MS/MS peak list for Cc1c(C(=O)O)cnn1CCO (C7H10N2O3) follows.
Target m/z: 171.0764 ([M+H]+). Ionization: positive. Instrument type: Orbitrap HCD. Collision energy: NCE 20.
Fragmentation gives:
45.0335 4
83.0602 5
109.0760 11
127.0501 17
127.0865 4
153.0658 31
171.0764 100
